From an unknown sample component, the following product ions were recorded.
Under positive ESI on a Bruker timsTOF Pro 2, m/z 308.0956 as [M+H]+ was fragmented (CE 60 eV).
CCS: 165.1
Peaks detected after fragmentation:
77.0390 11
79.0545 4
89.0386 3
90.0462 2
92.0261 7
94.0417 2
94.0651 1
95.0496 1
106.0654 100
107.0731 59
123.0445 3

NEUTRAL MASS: 307.0878
FRAGMENTS: 107.0731 C7H9N+, 106.0654 C7H8N+, 92.0261 C6H4O+, 79.0545 C6H7+, 77.0390 C6H5+
DIAGNOSTIC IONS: 77.0390 = phenyl
FORMULA: C15H17NO4S
RDBE: 8
GROUPS: methoxy, aniline nitrogen, sulfonamide, benzene ring
SMILES: COc1ccc(OC)c(S(=O)(=O)Nc2ccccc2C)c1
